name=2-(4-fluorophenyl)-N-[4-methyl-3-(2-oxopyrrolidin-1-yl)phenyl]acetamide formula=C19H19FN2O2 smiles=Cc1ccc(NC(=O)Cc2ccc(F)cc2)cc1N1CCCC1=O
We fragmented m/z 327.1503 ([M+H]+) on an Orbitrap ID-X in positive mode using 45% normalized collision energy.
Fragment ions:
STRONG, >30% at m/z 109.0446,191.1177.
MEDIUM, 5-30% at m/z 106.0649,173.1074,309.1403,327.1506.
WEAK, <5% at m/z 174.0912.
